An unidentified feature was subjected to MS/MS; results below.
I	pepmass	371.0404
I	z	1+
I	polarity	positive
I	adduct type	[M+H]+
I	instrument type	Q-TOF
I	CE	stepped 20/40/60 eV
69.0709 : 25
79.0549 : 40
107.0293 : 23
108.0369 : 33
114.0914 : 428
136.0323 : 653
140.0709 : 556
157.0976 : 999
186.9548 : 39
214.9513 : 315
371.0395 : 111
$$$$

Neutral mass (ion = [M+H]+): 371.0404 - 1.0073 = 370.0331 Da.
Allowing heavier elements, C15H16BrFN2O3 fits at +0.8 ppm (RDBE 8).
The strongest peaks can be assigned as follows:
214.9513 C8H5BrFO+, loss of C7H12N2O2
157.0976 C7H13N2O2+, loss of C8H4BrFO
140.0709 C7H10NO2+, loss of C8H7BrFNO
136.0323 C8H5FO+, loss of C7H12BrN2O2
114.0914 C6H12NO+, loss of C9H5BrFNO2
Bond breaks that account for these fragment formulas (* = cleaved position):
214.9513 *C1COc2cc(F)c(Br)cc21
157.0976 *NC(=O)N1C2CCC1COC2
140.0709 *C(=O)N1C2CCC1COC2
136.0323 *c1cc2c(cc1F)OCC2*
The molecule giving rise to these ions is O=C(NC1COc2cc(F)c(Br)cc21)N1C2CCC1COC2 (C15H16BrFN2O3).
